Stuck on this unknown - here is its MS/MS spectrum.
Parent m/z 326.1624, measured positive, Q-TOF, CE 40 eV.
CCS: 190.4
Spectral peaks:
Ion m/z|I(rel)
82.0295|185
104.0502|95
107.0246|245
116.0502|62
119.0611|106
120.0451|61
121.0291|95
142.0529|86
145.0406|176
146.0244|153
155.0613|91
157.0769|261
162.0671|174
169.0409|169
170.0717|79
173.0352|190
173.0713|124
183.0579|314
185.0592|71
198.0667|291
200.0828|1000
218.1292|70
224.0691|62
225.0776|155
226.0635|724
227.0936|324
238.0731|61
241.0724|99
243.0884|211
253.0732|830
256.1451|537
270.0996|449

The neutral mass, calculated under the [M+H]+ assumption, is 326.1624 - 1.0073 = 325.1551 Da.
Candidates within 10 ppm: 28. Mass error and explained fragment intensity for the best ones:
C12H22F3N5S +1.0 ppm, 40%
C9H21ClFN9O +3.0 ppm, 57%
C17H19N5O2 +3.8 ppm, 95%
C9H23N7O4S +5.8 ppm, 70%
C12H20ClN9 +6.5 ppm, 66%
Fragment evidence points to C17H19N5O2; deviation +3.8 ppm, 11 rings plus double bonds.
Fragment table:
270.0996 C13H12N5O2+, loss of C4H8
253.0732 C13H9N4O2+, loss of C4H11N
227.0936 C12H11N4O+, loss of C5H9NO
157.0769 C10H9N2+, loss of C7H11N3O2
82.0295 C4H4NO+, loss of C13H16N4O
Product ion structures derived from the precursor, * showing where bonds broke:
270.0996 *NC(=O)c1ccc(Nc2ncnc3onc(C)c23)cc1
253.0732 *C(=O)c1ccc(Nc2ncnc3onc(C)c23)cc1
227.0936 *c1ccc(Nc2ncnc3onc(C)c23)cc1
Everything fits CCC(C)NC(=O)c1ccc(Nc2ncnc3onc(C)c23)cc1, a C17H19N5O2 molecule.
